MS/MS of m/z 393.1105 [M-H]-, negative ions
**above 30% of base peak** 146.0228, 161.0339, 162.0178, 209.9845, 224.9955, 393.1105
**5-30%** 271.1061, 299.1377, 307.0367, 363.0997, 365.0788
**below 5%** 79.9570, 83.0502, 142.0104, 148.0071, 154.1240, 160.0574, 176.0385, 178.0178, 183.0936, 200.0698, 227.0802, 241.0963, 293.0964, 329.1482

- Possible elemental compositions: C16H21F3N2O4S (+0.9 ppm), C16H19ClF4N4O (-1.5 ppm), C16H25Cl2FN4S (+4.3 ppm), C17H28FO3PS2 (-6.0 ppm), C14H19ClN10S (-6.5 ppm); 182 CHNOPSFCl formulas within 10 ppm
- Determine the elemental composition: C16H21F3N2O4S
- Count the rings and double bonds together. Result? 6
- Structure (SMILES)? O=S(=O)(NC(C1CCCO1)C1(CO)CCC1)c1cccnc1C(F)(F)F
- What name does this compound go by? N-{[1-(hydroxymethyl)cyclobutyl](oxolan-2-yl)methyl}-2-(trifluoromethyl)pyridine-3-sulfonamide
- Which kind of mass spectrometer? Bruker timsTOF Pro 2
- Which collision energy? 40 eV
- Collision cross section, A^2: 178.6
